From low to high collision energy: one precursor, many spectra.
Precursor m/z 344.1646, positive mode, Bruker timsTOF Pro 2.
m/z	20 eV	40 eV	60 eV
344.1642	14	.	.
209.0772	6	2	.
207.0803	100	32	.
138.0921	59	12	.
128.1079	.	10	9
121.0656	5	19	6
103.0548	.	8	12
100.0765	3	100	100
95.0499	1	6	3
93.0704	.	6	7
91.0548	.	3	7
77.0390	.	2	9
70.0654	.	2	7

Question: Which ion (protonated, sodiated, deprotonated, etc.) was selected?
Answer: [M+H]+
Question: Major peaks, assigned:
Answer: 138.0921 C8H12NO+; 128.1079 C7H14NO+; 121.0656 C8H9O+; 103.0548 C8H7+; 100.0765 C5H10NO+
Question: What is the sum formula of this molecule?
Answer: C15H25N3O4S
Question: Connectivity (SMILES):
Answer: CC(CN1CCOCC1)NS(=O)(=O)N1CCCC1c1ccco1
